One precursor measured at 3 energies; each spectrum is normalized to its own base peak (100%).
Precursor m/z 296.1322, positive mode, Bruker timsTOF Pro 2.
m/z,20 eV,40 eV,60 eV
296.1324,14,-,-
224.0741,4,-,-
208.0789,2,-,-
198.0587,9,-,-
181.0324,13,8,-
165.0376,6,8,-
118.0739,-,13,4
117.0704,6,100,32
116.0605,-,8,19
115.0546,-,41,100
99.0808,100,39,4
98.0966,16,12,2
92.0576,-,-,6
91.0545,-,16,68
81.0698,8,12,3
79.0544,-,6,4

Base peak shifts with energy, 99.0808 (C6H11O+) first, then 115.0546 (C9H7+) at the top of the ramp.
{"adduct": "[M+H]+", "fragments": "181.0324 C9H9O2S+; 117.0704 C9H9+; 115.0546 C9H7+; 99.0808 C6H11O+; 98.0966 C6H12N+; 91.0545 C7H7+; 81.0698 C6H9+", "formula": "C15H21NO3S", "smiles": "C1CCc2cc(S(=O)(=O)NC(C)C3CCCO3)ccc21", "name": "N-[1-(oxolan-2-yl)ethyl]-2,3-dihydro-1H-indene-5-sulfonamide"}
